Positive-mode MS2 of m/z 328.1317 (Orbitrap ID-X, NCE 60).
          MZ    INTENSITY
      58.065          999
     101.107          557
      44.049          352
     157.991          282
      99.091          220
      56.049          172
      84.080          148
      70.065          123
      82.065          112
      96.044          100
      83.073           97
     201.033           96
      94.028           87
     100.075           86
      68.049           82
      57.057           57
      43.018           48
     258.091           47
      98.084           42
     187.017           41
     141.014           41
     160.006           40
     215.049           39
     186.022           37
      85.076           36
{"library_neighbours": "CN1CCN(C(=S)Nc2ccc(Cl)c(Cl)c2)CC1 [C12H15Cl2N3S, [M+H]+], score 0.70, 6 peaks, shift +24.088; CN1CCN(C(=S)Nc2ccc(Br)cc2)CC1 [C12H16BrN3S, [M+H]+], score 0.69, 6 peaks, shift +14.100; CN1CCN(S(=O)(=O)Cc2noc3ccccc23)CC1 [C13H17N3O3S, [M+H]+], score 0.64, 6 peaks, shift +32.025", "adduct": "[M+H]+", "formula": "C14H21N3O4S", "precursor_ion": "C14H22N3O4S+", "fragments": "157.991 C5H4NO3S+, 101.107 C5H13N2+, 99.091 C5H11N2+, 84.080 C5H10N+, 70.065 C4H8N+, 58.065 C3H8N+, 56.049 C3H6N+, 44.049 C2H6N+", "smiles": "n1ccc(OCC)c(S(=O)(=O)N2CCCN(C(C)=O)CC2)c1"}
